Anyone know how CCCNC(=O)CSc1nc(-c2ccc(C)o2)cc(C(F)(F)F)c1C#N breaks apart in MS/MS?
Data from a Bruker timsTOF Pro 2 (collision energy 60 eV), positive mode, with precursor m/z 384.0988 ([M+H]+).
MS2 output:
abundant (> 30 %):
156.069 [C10H8N2+]	176.031	196.038 [C10H5F3N+]	202.989 [C7H2F3N2S+]	203.042	210.041	223.048 [C11H6F3N2+]	234.006 [C11H4F2N2S+]	235.048 [C12H6F3N2+]	236.056	249.030 [C12H7F2N2S+]	253.005 [C11H4F3N2S+]	253.059 [C12H8F3N2O+]	263.043	269.036 [C12H8F3N2S+]	297.031 [C13H8F3N2OS+]
Ion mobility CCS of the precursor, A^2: 187.6
